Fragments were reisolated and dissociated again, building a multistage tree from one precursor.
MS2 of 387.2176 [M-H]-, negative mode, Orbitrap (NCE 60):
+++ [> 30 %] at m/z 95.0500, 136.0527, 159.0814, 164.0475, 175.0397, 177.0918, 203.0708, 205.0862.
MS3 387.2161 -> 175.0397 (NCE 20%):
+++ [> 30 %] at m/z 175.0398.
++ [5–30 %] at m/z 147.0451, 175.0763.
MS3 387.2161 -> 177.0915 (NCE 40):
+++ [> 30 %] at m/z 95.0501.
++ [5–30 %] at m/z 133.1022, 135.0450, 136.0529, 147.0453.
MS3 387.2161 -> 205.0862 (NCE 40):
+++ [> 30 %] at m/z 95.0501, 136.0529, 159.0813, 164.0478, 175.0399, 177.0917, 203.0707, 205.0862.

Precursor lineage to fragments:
C23H31O5- -(C12H18O3)-> C11H13O2-
C23H31O5- -(C11H18O2)-> C12H13O3-
Question: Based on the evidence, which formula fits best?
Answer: C23H32O5
Question: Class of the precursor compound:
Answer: Organic oxygen compounds > Organooxygen compounds > Carbonyl compounds
Question: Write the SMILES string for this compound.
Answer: CC(=CCc1c(O)cc(C)c(C=O)c1O)C(O)CC1(C)C(C)CCC(=O)C1C
